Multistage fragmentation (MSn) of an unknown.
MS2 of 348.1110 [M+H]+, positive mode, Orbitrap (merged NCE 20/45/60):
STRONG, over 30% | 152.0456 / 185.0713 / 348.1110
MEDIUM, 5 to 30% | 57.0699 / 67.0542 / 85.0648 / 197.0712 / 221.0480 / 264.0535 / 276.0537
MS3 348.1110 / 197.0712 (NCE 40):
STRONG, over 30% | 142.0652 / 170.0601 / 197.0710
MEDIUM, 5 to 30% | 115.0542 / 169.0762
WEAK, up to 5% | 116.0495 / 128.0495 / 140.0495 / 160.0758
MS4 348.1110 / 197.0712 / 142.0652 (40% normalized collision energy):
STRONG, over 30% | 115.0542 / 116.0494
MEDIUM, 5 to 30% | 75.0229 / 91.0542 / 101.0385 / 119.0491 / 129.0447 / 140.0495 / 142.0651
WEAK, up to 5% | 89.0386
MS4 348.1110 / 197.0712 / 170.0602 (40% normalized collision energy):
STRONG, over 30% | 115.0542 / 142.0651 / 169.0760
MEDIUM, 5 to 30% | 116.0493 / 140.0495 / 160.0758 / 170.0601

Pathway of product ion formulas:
C17H19ClN3O3+, minus C5H10ClNO2 gives C12H9N2O+, minus C2HNO gives C10H8N+
C17H19ClN3O3+, minus C5H10ClNO2 gives C12H9N2O+, minus CHN gives C11H8NO+
1. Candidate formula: C17H18ClN3O3
2. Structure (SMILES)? O=C1NC2=C(C(=O)N(CC3CCCO3)C2)C(c2ccccc2Cl)N1
